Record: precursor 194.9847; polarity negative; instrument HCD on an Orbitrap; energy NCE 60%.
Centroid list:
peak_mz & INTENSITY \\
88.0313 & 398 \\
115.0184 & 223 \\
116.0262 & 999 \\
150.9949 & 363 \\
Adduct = [M-H]-
Neutral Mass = 195.9927
Precursor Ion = C9H4ClO3-
Fragments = 150.9949 C8H4ClO-, 116.0262 C8H4O-, 115.0184 C8H3O-, 88.0313 C7H4-
Neutral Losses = CO2 (carbon dioxide) to 150.9949
Formula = C9H5ClO3
Rdbe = 7
Groups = carboxylic acid; benzene ring; furan; aryl chloride
Smiles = O=C(O)c1c(Cl)oc2ccccc12
Name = 2-chloro-1-benzofuran-3-carboxylic acid
